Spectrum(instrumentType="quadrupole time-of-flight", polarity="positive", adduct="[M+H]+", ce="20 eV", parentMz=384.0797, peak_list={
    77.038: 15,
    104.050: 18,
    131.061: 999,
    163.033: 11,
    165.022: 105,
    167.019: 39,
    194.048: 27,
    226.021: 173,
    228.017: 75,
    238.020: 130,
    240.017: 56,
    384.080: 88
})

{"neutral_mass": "383.0720", "formula": "C17H14ClN7S", "smiles": "Cn1c(SCc2nnnn2-c2ccccc2)nnc1-c1ccccc1Cl"}
